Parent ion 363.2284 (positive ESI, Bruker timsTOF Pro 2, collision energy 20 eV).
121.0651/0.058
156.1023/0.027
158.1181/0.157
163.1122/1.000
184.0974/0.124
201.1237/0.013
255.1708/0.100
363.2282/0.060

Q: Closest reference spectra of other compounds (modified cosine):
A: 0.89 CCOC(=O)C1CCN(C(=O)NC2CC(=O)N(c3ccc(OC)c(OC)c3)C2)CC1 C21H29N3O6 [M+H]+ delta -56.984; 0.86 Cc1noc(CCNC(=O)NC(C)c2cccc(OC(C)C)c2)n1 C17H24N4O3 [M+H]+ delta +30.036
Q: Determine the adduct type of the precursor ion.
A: [M+H]+
Q: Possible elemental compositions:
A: C20H30N2O4 (+1.6 ppm), C17H31FN2O5 (-1.6 ppm), C15H31ClN6O2 (+3.9 ppm), C19H33F2O2P (+6.9 ppm), C23H32ClF (+9.6 ppm); 32 CHNOPSFCl formulas within 10 ppm
Q: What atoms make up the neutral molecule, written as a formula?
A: C20H30N2O4
Q: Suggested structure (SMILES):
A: CCOC(=O)C1CCN(C(=O)NC(c2ccc(OC)cc2)C(C)C)CC1
